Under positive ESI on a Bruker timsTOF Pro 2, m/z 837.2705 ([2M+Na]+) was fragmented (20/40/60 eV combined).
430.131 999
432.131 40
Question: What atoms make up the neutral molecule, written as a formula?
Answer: C20H25NO6S
Question: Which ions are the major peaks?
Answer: 430.131 C20H25NNaO6S+
